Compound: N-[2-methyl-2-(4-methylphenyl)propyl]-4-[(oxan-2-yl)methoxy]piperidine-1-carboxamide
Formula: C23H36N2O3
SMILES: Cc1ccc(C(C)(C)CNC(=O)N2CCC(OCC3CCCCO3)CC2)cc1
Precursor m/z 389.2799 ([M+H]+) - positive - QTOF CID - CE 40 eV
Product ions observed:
DOMINANT, > 30 %	84.0819 [C5H10N+]
INTERMEDIATE, 5–30 %	81.0710 [C6H9+] 99.0817 [C6H11O+] 105.0713 [C8H9+] 110.0611 [C6H8NO+] 200.1659 [C11H22NO2+]
MINOR, ≤ 5 %	79.0553 [C6H7+] 112.0768 [C6H10NO+] 127.0875 [C6H11N2O+] 128.0719 [C6H10NO2+] 147.1182 [C11H15+] 190.1233 [C12H16NO+] 273.1966 [C17H25N2O+]
CCS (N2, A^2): 195.0
